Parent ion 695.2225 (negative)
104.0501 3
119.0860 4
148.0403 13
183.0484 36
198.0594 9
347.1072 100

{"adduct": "[2M-H]-", "neutral_mass": "348.1144", "formula": "C17H20N2O4S", "smiles": "Cc1cc(C)c(S(=O)(=O)NC(Cc2ccncc2)C(=O)O)c(C)c1", "instrument": "Bruker timsTOF Pro 2", "collision_energy": "20/40/60 eV combined", "ccs": "246.2"}
